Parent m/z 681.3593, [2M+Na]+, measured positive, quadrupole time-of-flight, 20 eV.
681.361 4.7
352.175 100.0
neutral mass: 329.1852
formula: C17H23N5O2
fragments: 352.175 C17H23N5NaO2+
